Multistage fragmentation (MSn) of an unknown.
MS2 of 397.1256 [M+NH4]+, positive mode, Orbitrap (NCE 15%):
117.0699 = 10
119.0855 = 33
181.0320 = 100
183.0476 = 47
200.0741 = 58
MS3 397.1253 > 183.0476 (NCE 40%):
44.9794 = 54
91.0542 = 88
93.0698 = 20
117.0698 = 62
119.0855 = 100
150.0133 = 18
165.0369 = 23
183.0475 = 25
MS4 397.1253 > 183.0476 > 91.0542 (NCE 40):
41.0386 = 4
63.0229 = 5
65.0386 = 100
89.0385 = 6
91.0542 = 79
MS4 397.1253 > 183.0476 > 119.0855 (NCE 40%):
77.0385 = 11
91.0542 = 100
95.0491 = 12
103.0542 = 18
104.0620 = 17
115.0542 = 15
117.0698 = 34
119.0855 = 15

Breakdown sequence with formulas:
C18H25N2O4S2+ -(C9H14N2O2S)-> C9H11O2S+ -(C2H4O2S)-> C7H7+
C18H25N2O4S2+ -(C9H14N2O2S)-> C9H11O2S+ -(O2S)-> C9H11+
Q: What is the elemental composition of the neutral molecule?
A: C18H21NO4S2
Q: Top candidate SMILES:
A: Cc1ccc(CCS(=O)(=O)NC2CS(=O)(=O)Cc3ccccc32)cc1
